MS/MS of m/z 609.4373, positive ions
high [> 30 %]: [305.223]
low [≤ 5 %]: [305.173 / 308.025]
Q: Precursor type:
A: [2M+H]+
Q: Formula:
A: C18H28N2O2
Q: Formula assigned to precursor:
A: C36H57N4O4+
Q: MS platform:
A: Bruker timsTOF Pro 2
Q: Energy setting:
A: 20 eV
Q: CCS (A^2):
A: 255.6
